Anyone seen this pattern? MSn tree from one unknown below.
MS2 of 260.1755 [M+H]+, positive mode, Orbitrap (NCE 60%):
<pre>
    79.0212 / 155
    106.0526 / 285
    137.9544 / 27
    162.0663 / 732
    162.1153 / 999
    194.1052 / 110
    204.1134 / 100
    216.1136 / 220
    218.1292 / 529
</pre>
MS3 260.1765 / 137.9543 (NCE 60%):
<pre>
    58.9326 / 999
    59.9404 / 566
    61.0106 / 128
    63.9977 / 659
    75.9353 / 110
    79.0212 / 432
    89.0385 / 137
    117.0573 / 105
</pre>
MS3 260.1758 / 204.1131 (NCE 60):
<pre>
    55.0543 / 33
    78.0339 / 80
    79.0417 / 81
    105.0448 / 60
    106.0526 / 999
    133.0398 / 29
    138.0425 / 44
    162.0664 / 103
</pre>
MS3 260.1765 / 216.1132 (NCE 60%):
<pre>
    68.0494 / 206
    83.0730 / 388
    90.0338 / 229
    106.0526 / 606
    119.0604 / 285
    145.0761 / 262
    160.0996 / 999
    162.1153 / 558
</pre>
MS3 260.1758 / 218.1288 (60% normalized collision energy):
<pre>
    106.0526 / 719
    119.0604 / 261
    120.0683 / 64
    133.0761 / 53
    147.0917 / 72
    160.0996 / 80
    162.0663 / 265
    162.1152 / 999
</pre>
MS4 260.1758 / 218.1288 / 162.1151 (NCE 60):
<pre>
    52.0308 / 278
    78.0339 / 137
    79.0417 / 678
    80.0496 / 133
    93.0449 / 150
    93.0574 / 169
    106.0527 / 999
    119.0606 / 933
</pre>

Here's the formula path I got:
C15H22N3O+, minus C4H8 gives C11H14N3O+
C15H22N3O+, minus C3H8 gives C12H14N3O+
C15H22N3O+, minus C3H6 gives C12H16N3O+, minus C2H2NO gives C10H14N2+
Q: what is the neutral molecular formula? C15H21N3O
Structure, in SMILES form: CC1CN(C(=O)c2ccnc(N3CCC(C)C3)c2)C1
